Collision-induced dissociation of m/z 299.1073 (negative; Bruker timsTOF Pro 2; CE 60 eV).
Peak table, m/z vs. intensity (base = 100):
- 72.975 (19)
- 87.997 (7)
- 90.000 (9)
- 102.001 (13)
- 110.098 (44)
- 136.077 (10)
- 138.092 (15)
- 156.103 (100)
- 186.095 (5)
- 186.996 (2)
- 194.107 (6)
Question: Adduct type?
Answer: [M-H]-
Question: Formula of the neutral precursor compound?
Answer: C13H20N2O4S
Question: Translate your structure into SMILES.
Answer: O=C(O)CCC1CCCCN1C(=O)CN1CSCC1=O
